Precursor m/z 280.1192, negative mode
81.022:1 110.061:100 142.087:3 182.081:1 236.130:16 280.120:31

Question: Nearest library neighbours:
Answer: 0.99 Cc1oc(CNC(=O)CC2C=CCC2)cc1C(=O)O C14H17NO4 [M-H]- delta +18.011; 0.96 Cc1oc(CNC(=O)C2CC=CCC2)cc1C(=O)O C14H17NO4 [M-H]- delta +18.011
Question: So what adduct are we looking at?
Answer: [M-H]-
Question: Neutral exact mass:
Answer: 281.1263
Question: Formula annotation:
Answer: C14H19NO5
Question: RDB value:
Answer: 6
Question: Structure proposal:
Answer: O=C(O)c1cc(CNC(=O)CCC2CCCO2)oc1C
Question: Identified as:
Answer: 2-methyl-5-{[3-(oxolan-2-yl)propanamido]methyl}furan-3-carboxylic acid
Question: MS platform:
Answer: Bruker timsTOF Pro 2
Question: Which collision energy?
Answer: 20 eV
Question: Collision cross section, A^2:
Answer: 168.7
